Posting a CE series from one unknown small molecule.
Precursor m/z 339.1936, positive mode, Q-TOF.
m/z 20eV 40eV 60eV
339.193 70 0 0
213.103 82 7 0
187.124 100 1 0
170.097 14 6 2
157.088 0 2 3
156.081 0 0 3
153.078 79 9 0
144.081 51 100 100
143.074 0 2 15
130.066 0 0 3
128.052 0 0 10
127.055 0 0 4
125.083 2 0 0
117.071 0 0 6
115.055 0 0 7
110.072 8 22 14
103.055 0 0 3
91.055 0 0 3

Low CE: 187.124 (C12H15N2+) most intense. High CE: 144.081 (C10H10N+) most intense.
- Precursor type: [M+H]+
- Assign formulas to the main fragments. 213.103 C13H13N2O+; 187.124 C12H15N2+; 170.097 C12H12N+; 153.078 C6H9N4O+; 144.081 C10H10N+; 143.074 C10H9N+; 110.072 C5H8N3+
- Best-fit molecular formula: C18H22N6O
- Connectivity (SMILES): [nH]1nc(CNC(=O)N2CCCn3c(cc4ccccc43)C2)nc1CC
